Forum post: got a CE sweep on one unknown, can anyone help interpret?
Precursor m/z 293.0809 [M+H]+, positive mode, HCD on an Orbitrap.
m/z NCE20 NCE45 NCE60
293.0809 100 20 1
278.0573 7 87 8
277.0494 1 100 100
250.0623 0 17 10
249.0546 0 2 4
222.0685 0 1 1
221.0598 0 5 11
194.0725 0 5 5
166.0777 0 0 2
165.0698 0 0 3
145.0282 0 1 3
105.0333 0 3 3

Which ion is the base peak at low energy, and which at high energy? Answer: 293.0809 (C18H13O4+) and 277.0494 (C17H9O4+), respectively.
Question: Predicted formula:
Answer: C18H12O4
Question: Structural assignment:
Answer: COc1c(-c2ccccc2)oc2c(ccc3occc32)c1=O
Question: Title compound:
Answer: Karanjin
Question: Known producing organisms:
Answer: Pongamia pinnata, Lonchocarpus heptaphyllus and 2 more
